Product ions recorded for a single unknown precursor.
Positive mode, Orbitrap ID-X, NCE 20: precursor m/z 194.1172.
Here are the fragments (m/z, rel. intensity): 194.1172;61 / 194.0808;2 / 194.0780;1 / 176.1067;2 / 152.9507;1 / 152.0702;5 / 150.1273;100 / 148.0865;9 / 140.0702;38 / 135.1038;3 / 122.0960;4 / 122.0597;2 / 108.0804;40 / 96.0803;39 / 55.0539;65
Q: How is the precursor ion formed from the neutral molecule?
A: [M+H]+
Q: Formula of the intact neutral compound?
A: C11H15NO2
Q: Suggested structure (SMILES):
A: Cc1cc(C(=O)O)c(C)n1CC1CC1
